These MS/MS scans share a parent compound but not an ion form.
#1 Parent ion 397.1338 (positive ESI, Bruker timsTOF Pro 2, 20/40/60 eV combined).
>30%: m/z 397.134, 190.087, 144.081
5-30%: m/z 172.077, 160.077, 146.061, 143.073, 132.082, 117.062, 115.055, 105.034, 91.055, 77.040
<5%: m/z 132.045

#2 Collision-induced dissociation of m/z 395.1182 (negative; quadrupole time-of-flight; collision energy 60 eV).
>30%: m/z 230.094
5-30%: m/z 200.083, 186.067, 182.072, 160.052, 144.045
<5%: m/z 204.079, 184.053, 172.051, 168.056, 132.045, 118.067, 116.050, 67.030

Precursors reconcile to 396.1265 from 397.1338 as [M+H]+; 396.1255 from 395.1182 as [M-H]-.
FORMULA: C20H20N4O3S
FRAGMENTS: from the [M-H]- precursor, 144.045 C9H6NO-, 132.045 C8H6NO-, 118.067 C8H8N-
SMILES: COc1cccc(-c2nsc(NC(=O)c3ccccc3N3CCOCC3)n2)c1
